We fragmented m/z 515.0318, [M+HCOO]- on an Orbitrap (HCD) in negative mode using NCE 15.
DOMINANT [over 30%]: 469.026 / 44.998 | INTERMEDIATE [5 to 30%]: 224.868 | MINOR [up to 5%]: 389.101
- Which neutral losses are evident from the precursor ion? CH2O2 (formic acid from the adduct) to 469.026
- Molecular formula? C19H23BrN2O3S2
- Give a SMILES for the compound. Cc1ccccc1CNC(=O)C1(C)CCN(S(=O)(=O)c2ccc(Br)s2)CC1
- Name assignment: 1-[(5-BROMOTHIOPHEN-2-YL)SULFONYL]-4-METHYL-N-[(2-METHYLPHENYL)METHYL]PIPERIDINE-4-CARBOXAMIDE
